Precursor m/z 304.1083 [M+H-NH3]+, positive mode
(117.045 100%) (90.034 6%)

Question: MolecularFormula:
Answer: C18H16N4O2
Question: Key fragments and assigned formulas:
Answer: 117.045 C7H5N2+
Question: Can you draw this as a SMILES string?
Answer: NC(=O)C1Cc2ccccc2CN1C(=O)c1ccc2cc[nH]c2n1
Question: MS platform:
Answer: Bruker timsTOF Pro 2
Question: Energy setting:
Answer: 60 eV
Question: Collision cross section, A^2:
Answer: 173.4
